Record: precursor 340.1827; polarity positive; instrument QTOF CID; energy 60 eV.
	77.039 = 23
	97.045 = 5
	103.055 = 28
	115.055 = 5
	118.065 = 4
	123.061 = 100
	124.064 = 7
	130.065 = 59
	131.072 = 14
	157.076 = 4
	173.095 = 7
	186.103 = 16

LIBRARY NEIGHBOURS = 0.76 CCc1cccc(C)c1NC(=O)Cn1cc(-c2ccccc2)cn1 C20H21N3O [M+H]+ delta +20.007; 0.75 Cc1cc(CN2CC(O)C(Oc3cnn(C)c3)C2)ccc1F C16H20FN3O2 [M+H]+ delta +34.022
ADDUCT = [M+H]+
FORMULA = C20H22FN3O
DIAGNOSTIC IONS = 77.039 = phenyl
RDBE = 11
SMILES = Cc1ccccc1-c1cc(NCc2cccc(C)c2F)n(CCO)n1
